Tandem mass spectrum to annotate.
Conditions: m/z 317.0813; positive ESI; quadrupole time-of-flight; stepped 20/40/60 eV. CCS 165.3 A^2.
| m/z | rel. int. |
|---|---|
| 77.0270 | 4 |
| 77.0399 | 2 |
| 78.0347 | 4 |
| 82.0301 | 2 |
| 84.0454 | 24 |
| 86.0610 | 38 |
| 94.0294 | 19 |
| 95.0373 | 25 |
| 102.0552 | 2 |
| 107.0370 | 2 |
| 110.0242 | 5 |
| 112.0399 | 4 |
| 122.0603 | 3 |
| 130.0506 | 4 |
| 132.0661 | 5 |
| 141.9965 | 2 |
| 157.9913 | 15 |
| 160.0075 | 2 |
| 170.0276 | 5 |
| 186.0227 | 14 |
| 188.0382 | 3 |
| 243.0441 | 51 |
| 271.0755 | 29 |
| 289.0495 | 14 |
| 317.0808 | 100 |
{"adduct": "[M+H]+", "fragments": "271.0755 C11H15N2O4S+, 243.0441 C9H11N2O4S+, 95.0373 C5H5NO+, 86.0610 C4H8NO+, 84.0454 C4H6NO+", "formula": "C12H16N2O6S", "rdbe": "6", "groups": "carboxylic acid, sulfonamide, pyridine, morpholine", "smiles": "CCOc1ccc(S(=O)(=O)N2CCOC(C(=O)O)C2)cn1", "name": "4-[(6-ethoxypyridin-3-yl)sulfonyl]morpholine-2-carboxylic acid"}
